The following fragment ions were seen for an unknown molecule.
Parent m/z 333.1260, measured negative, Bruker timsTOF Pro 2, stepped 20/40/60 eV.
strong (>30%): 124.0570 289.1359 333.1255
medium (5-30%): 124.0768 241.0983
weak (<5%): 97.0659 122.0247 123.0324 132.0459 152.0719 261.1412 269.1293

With [M-H]- as the ion type, we get M = 333.1260 + 1.0073 = 334.1333.
Elemental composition C17H19FN2O4 (+1.2 ppm, RDBE 9), picked from 64 formulas within 10 ppm.
Fragment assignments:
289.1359 C16H18FN2O2-, loss of carbon dioxide (CO2)
269.1293 C16H17N2O2-, loss of CHFO2
261.1412 C15H18FN2O-, loss of C2O3
241.0983 C14H13N2O2-, loss of C3H5FO2
152.0719 C8H10NO2-, loss of C9H8FNO2
132.0459 C8H6NO-, loss of C9H12FNO3
124.0768 C7H10NO-, loss of C10H8FNO3
124.0570 C7H7FN-, loss of C10H11NO4
122.0247 C6H4NO2-, loss of C11H14FNO2
Rough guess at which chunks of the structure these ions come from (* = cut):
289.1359 *C1(C(=O)NC2CCCN(c3cc(C)ccc3F)C2=O)CC1
269.1293 *c1ccc(C)cc1N1CCCC(NC(=O)C2(*)CC2)C1=O
124.0570 *N(*)c1cc(C)ccc1F
The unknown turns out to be 1-{[1-(2-fluoro-5-methylphenyl)-2-oxopiperidin-3-yl]carbamoyl}cyclopropane-1-carboxylic acid; its formula is C17H19FN2O4 and its SMILES is c1(F)ccc(C)cc1N1CCCC(NC(=O)C2(C(=O)O)CC2)C1=O.
